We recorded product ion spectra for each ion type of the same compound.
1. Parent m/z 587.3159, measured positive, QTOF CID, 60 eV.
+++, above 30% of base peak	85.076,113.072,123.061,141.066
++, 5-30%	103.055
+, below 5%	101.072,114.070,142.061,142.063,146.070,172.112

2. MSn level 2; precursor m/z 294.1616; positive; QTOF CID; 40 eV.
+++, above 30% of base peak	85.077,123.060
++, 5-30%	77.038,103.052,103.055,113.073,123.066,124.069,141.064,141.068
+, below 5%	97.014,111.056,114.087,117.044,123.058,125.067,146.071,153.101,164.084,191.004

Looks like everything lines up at 293.1543 from 587.3159 as [2M+H]+, 293.1543 from 294.1616 as [M+H]+ neutral.
Q: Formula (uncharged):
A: C15H20FN3O2
Q: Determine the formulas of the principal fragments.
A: from the [2M+H]+ precursor, 141.066 C6H9N2O2+; 113.072 C5H9N2O+; 85.076 C4H9N2+
Q: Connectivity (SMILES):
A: CC(c1ccccc1F)N(C)C(=O)CN1CCNCC1=O
Q: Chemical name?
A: N-[1-(2-fluorophenyl)ethyl]-N-methyl-2-(2-oxopiperazin-1-yl)acetamide
